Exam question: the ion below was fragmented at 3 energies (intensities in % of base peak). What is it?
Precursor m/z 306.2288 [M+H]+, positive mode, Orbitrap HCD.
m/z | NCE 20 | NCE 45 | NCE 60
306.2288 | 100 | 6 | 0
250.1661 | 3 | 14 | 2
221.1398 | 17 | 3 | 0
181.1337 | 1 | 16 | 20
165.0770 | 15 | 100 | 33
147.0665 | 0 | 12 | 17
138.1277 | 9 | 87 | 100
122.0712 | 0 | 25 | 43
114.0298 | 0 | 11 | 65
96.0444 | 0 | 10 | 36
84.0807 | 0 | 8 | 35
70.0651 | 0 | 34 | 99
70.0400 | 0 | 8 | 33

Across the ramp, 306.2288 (C16H28N5O+) is the base peak at the low end and 138.1277 (C9H16N+) at the high end.
- Which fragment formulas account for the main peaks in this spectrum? 250.1661 C12H20N5O+, 221.1398 C11H17N4O+, 181.1337 C10H17N2O+, 165.0770 C7H9N4O+, 147.0665 C7H7N4+, 138.1277 C9H16N+, 122.0712 C6H8N3+, 96.0444 C5H6NO+
- Which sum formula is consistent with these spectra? C16H27N5O
- Candidate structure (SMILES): CC(C)(C)n1cnc(C(=O)NC2CC(N3CCCCC3)C2)n1
